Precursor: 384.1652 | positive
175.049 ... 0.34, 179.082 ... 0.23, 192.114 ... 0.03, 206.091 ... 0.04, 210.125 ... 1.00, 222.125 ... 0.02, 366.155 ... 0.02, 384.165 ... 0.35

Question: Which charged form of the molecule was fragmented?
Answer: [M+H]+
Question: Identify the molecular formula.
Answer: C17H20F3N5O2
Question: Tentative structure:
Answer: CC1Cc2c(C(=O)N(C)CCc3nccc(C(F)(F)F)n3)n[nH]c2C(C)O1
Question: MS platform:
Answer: Bruker timsTOF Pro 2
Question: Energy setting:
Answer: 20 eV
Question: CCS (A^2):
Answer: 268.4
